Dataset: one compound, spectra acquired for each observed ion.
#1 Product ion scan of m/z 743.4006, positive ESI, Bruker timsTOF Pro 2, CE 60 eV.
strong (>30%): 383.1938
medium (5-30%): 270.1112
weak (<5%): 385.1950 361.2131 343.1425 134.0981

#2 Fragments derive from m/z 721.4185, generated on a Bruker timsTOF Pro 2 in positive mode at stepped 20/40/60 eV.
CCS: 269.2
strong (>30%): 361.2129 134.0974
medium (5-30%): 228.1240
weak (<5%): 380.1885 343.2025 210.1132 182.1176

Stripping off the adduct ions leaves 360.2057 from 743.4006 as [2M+Na]+; 360.2056 from 721.4185 as [2M+H]+.
Question: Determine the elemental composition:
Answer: C20H28N2O4
Question: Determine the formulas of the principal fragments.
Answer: from the [2M+Na]+ precursor, 383.1938 C20H28N2NaO4+; 270.1112 C14H17NNaO3+; 134.0981 C9H12N+
Question: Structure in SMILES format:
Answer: CCCC(CNC(=O)C1CCC(=O)N(c2ccc(C)c(C)c2)C1)C(=O)O
